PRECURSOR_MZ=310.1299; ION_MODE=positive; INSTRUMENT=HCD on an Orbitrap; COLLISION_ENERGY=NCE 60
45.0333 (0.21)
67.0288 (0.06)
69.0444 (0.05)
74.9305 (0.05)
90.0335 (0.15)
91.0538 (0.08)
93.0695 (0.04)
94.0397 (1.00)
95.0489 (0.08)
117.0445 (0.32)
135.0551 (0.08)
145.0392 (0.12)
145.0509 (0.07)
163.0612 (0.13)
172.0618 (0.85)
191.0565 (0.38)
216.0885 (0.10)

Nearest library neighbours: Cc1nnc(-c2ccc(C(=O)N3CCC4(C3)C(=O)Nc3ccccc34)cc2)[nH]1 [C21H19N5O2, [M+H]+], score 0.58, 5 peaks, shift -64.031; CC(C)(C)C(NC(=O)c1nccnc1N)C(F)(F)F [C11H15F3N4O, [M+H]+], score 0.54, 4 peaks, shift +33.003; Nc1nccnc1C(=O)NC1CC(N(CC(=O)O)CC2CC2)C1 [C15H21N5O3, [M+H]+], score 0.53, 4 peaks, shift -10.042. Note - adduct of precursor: [M+H]+. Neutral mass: 309.1226. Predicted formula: C16H15N5O2. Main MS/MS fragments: 216.0885 C10H10N5O+; 172.0618 C8H6N5+; 145.0509 C7H5N4+; 135.0551 C7H7N2O+; 95.0489 C6H7O+; 94.0397 C4H4N3+; 91.0538 C7H7+; 45.0333 C2H5O+. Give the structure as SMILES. O=C(NCCOc1ccccc1)c1ccc(-n2cccn2)nn1.
